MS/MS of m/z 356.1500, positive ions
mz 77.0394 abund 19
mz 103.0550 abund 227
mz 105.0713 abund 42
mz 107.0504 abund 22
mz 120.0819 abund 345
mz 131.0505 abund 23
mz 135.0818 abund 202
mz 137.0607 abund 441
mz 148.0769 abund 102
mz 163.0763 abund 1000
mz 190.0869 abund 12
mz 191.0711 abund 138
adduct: [M+H]+
neutral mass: 355.1420
formula: C20H21NO5
precursor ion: C20H22NO5+
fragments: 163.0763 C10H11O2+; 137.0607 C8H9O2+; 135.0818 C9H11O+; 120.0819 C8H10N+; 103.0550 C8H7+
smiles: COc1ccc2c(c1)OCC(C(=O)NCC(C(=O)O)c1ccccc1)C2
instrument: Bruker timsTOF Pro 2
collision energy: 40 eV
ccs: 177.7
